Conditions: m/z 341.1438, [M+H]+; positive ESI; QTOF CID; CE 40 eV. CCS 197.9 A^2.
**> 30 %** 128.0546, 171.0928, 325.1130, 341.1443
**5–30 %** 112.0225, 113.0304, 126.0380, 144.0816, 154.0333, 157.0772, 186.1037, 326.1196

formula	C18H20N4OS
smiles	CC(C)c1ncc(C(=O)NCc2ccc(-c3ccnn3C)cc2)s1
